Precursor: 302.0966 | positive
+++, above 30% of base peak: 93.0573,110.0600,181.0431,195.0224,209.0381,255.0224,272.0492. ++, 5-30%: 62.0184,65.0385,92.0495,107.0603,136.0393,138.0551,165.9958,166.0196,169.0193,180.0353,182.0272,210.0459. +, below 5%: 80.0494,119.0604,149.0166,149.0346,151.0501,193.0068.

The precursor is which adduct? [M+H]+. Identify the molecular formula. C15H15N3O2S. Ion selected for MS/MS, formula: C15H16N3O2S+. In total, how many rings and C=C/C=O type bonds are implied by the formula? 10. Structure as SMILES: COc1ccc(OC)c2sc(NCc3ccccn3)nc12. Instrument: Orbitrap ID-X. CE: NCE 60.
